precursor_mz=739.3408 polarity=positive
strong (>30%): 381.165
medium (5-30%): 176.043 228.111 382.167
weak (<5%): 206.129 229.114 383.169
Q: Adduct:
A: [2M+Na]+
Q: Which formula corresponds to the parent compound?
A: C17H22N6O3
Q: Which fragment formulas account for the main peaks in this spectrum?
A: 381.165 C17H22N6NaO3+, 228.111 C11H15N3NaO+, 176.043 C6H7N3NaO2+
Q: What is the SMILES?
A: CCc1cc(O)nc(CN2CCCC2c2nc(C(=O)NC3CC3)no2)n1
Q: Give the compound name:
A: N-cyclopropyl-5-{1-[(4-ethyl-6-hydroxypyrimidin-2-yl)methyl]pyrrolidin-2-yl}-1,2,4-oxadiazole-3-carboxamide
Q: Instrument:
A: Bruker timsTOF Pro 2
Q: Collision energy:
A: 40 eV
Q: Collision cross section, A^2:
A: 263.9
